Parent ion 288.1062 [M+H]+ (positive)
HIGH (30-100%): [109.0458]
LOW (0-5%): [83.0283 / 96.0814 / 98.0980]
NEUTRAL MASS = 287.0991
FORMULA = C13H18FNO3S
FRAGMENTS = 109.0458 C7H6F+
DIAGNOSTIC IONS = 109.0458 = fluorobenzyl
RDBE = 5
GROUPS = alcohol, sulfonamide, benzene ring, piperidine, aryl fluoride
SMILES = O=S(=O)(Cc1cccc(F)c1)N1CCCC(CO)C1
INSTRUMENT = Bruker timsTOF Pro 2
COLLISION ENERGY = 40 eV
CCS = 156.2
